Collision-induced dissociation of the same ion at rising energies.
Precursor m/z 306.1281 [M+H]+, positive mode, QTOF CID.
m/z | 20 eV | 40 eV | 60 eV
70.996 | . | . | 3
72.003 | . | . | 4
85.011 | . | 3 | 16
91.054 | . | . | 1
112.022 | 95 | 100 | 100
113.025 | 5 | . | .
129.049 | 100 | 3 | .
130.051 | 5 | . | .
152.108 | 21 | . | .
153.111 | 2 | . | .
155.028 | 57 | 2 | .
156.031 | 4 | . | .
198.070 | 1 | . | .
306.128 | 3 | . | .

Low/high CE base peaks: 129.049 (C5H9N2S+) / 112.022 (C5H6NS+).
fragments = 155.028 C6H7N2OS+; 152.108 C9H14NO+; 129.049 C5H9N2S+; 112.022 C5H6NS+
formula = C15H19N3O2S
smiles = Cc1ccc(OCCNC(=O)NCc2ncc(C)s2)cc1
